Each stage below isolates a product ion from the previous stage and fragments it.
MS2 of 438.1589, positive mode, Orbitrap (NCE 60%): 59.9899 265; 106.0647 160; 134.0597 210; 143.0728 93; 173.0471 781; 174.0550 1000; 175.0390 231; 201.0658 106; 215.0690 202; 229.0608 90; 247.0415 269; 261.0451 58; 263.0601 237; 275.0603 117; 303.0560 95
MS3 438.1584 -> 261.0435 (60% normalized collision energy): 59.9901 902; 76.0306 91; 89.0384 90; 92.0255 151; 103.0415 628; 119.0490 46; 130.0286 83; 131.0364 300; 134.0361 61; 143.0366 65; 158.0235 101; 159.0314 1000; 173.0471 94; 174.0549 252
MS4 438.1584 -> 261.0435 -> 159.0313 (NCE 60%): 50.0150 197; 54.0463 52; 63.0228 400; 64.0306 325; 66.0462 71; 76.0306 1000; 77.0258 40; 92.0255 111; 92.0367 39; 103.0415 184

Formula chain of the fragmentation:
C22H24N5O3S+ -(C11H15NO)-> C11H9N4O2S+
Adduct: [M+H]+
Formula: C22H23N5O3S
Smiles: c1(-c2nnc(SCC(=O)Nc3ccccc3C(C)C)n2N)cc2cccc(OC)c2o1
